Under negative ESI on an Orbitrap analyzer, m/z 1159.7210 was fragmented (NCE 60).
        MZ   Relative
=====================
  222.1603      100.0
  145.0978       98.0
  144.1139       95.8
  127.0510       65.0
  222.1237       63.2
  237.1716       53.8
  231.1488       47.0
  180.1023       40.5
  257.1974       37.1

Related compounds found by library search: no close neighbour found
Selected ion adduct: [M-H]-
Calculate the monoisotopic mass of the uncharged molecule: 1160.7281
Give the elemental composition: C55H96N14O13
Major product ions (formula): 145.0978 C6H13N2O2-, 144.1139 C6H14N3O-
Q: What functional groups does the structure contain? carboxylic acid; amide; primary amine; benzene ring
What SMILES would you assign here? CCC(C)C(NC(=O)C(CCC(=O)O)NC(=O)C(NC(=O)C(CCC(N)=O)NC(=O)C(N)CCCCN)C(C)CC)C(=O)NC(CCCCN)C(=O)NC(CCCCN)C(=O)NC(Cc1ccccc1)C(=O)NC(CCCCN)C(=O)O
Library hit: Gap19
